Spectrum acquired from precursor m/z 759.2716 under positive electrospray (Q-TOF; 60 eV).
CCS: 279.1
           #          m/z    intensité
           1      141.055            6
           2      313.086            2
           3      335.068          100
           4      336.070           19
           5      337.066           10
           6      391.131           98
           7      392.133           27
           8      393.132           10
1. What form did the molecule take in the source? [2M+Na]+
2. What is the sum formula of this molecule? C17H24N2O5S
3. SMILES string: CCOC(=O)C1(C(=O)Nc2cccc(S(=O)(=O)NC(C)(C)C)c2)CC1
